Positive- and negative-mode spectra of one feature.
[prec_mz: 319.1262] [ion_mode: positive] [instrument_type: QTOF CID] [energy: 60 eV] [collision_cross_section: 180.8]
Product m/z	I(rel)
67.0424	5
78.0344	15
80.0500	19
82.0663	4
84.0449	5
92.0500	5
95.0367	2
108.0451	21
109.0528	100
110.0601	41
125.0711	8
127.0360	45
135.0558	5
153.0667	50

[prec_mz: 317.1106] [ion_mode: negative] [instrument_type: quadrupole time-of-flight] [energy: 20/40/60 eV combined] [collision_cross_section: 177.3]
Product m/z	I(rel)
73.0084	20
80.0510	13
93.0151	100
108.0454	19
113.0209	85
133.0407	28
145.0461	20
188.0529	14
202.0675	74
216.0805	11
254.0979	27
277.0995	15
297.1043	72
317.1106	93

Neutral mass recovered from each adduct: 318.1189 from 319.1262 as [M+H]+; 318.1179 from 317.1106 as [M-H]-.
- Which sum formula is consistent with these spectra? C17H16F2N2O2
- Determine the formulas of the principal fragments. from the [M-H]- precursor, 297.1043 C17H14FN2O2-; 145.0461 C10H6F-; 133.0407 C7H5N2O-; 113.0209 C6H3F2-; 93.0151 C6H2F-
- Assigned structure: Cn1ccc(C(=O)NC(c2cc(F)ccc2F)C2CC2)cc1=O
